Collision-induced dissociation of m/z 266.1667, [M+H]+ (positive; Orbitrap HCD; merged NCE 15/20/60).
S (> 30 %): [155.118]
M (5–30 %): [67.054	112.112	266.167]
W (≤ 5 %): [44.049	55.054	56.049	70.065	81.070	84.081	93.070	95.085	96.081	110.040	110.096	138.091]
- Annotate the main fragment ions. 155.118 C8H15N2O+; 112.112 C7H14N+; 67.054 C5H7+
- The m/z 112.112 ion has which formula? C7H14N+
- Which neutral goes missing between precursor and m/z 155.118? C6H6FN
- Elemental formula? C14H20FN3O
- What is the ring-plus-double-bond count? 6
- Canonical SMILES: NCCC1CCN(C(=O)Nc2cccc(F)c2)CC1
